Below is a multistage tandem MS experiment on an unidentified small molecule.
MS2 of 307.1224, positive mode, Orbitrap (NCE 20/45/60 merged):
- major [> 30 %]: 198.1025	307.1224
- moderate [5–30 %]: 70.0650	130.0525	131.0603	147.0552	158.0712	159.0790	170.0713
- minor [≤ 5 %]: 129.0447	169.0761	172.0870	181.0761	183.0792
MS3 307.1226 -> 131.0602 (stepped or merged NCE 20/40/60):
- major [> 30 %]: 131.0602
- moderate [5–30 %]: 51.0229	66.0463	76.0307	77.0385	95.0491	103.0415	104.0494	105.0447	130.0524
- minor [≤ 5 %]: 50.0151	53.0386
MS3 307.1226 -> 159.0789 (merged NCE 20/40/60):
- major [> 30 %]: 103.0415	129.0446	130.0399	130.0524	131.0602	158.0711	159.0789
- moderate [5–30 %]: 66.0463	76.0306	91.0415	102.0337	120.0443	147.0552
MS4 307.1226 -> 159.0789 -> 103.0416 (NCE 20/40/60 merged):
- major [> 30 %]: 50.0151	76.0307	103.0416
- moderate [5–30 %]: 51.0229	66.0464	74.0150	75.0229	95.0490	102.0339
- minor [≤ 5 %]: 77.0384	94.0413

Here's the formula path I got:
C14H19N4O2S+ -(C6H12N2O2S)-> C8H7N2+
C14H19N4O2S+ -(C5H10NO2S)-> C9H9N3+ -(C2H4N2)-> C7H5N+
PRECURSOR_TYPE:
[M+H]+
Chemical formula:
C14H18N4O2S
What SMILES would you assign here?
CN(C1CCN(c2cnc3ccccc3n2)C1)S(C)(=O)=O
